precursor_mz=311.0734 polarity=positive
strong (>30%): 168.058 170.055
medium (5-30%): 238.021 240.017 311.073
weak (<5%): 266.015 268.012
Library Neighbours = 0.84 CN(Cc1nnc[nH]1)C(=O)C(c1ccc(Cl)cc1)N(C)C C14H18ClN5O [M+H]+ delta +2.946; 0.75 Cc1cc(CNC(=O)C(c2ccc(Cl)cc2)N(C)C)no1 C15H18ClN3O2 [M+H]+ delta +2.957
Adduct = [M+H]+
Candidate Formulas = C18H14O3S (-0.8 ppm), C13H15ClN4OS (+2.0 ppm), C11H20ClN2O2PS (-3.4 ppm), C13H9F3N4O2 (-5.3 ppm), C16H11FN4S (-8.8 ppm); 70 CHNOPSFCl formulas within 10 ppm
Formula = C13H15ClN4OS
Fragments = 266.015 C11H9ClN3OS+; 238.021 C10H9ClN3S+
Neutral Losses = C2H7N (dimethylamine or ethylamine) to 266.015
Smiles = Cc1nnc(NC(=O)C(c2ccc(Cl)cc2)N(C)C)s1
Instrument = Bruker timsTOF Pro 2
Collision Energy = 20 eV
Ccs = 171.4
